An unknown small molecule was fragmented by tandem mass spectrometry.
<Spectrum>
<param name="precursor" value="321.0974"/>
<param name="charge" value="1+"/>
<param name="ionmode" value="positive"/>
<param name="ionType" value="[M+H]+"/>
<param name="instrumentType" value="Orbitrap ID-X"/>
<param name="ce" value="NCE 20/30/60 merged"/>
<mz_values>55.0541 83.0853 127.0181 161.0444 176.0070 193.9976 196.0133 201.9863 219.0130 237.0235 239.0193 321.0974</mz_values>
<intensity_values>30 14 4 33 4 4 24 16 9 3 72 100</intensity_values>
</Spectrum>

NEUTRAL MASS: 320.0903
PRECURSOR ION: C14H17ClF3N2O+
FRAGMENTS: 239.0193 C8H7ClF3N2O+; 219.0130 C8H6ClF2N2O+; 201.9863 C8H3ClF2NO+; 196.0133 C7H6ClF3N+; 176.0070 C7H5ClF2N+; 161.0444 C7H6F3N+; 83.0853 C6H11+; 55.0541 C4H7+
FORMULA: C14H16ClF3N2O
RDBE: 6
GROUPS: urea, benzene ring, trifluoromethyl, aryl chloride
SMILES: O=C(Nc1ccc(Cl)c(C(F)(F)F)c1)NC1CCCCC1
